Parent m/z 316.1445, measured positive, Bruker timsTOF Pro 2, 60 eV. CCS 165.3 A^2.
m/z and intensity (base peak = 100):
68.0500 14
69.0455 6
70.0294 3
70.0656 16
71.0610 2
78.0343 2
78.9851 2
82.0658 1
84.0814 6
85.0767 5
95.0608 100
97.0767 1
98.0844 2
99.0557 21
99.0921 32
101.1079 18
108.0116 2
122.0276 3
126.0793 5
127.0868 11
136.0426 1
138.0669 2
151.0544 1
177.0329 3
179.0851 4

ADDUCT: [M+H]+
FORMULA: C12H21N5O3S
SMILES: CC(NC(=O)N1CCCN(S(C)(=O)=O)CC1)c1cn[nH]c1
